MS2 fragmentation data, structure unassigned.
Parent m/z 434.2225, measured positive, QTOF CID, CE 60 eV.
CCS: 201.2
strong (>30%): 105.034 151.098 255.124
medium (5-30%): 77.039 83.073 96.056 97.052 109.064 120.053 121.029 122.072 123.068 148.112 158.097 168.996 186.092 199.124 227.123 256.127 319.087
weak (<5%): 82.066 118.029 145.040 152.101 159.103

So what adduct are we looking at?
[M+H]+
Composition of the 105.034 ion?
C7H5O+
Informative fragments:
105.034 = benzoyl; 77.039 = phenyl
Formula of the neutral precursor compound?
C21H31N5O3S
Identify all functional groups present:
amide; sulfonamide; benzene ring; piperidine
Please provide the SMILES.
CCN(CC)C(=O)c1ccc(S(=O)(=O)N2CCCC(c3nncn3C(C)C)C2)cc1
